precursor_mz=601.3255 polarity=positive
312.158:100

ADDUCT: [2M+Na]+
FORMULA: C17H23NO3
PRECURSOR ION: C34H46N2NaO6+
INSTRUMENT: Bruker timsTOF Pro 2
COLLISION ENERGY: 20 eV
CCS: 254.8
